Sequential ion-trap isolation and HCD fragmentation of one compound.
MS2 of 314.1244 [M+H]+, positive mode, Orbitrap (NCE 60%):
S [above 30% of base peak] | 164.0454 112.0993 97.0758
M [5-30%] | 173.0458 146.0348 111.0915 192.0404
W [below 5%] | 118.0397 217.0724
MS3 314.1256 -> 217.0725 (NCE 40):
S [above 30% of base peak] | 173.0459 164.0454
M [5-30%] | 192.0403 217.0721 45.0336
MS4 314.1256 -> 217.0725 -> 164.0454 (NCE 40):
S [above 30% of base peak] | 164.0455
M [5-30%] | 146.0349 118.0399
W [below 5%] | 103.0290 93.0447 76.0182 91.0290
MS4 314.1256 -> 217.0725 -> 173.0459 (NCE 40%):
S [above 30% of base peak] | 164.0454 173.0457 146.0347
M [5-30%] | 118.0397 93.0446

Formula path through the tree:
C15H16N5O3+ -(C5H7NO)-> C10H9N4O2+ -(C3H3N)-> C7H6N3O2+
C15H16N5O3+ -(C5H7NO)-> C10H9N4O2+ -(C2H4O)-> C8H5N4O+
Formula: C15H15N5O3
Smiles: O=C(c1cc2c(=O)nc[nH]c2cn1)N1CCN(C2CC2)C(=O)C1
